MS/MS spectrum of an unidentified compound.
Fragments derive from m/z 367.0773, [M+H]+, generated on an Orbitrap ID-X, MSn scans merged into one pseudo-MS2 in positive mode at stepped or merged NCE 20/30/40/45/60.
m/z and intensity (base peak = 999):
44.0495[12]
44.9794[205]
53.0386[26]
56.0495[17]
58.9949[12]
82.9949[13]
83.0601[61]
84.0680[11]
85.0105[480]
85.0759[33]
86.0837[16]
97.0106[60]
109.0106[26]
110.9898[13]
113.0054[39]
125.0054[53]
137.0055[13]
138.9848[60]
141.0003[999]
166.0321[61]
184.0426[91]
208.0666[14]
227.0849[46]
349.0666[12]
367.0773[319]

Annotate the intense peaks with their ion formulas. 184.0426 C8H10NO2S+, 141.0003 C6H5O2S+, 85.0105 C4H5S+
What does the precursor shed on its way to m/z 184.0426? C8H9NO2S
Molecular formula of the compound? C16H18N2O4S2
Functional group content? carboxylic acid; tertiary amine; sulfonamide; benzene ring; piperazine; thiophene
Putative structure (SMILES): O=C(O)c1sccc1CN1CCN(S(=O)(=O)c2ccccc2)CC1
